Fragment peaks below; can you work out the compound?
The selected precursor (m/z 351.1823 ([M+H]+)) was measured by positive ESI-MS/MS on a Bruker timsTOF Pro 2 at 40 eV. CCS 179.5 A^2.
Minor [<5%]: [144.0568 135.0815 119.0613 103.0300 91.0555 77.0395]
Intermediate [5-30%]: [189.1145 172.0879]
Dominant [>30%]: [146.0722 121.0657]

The [M+H]+ assignment implies a neutral mass of 351.1823 - 1.0073 = 350.1750 Da.
formula_candidates=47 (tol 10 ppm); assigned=C20H22N4O2; error=+2.1 ppm; rdbe=12
Explaining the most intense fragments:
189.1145 C10H13N4+, loss of C10H10O2
172.0879 C10H10N3+, loss of C10H13NO2
146.0722 C8H8N3+, loss of C12H15NO2
121.0657 C8H9O+, loss of C12H14N4O; methoxybenzyl
Hit: 2-{4-[3-(4-methoxyphenyl)propanoyl]piperazin-1-yl}pyridine-4-carbonitrile, C20H22N4O2, COc1ccc(CCC(=O)N2CCN(c3cc(C#N)ccn3)CC2)cc1
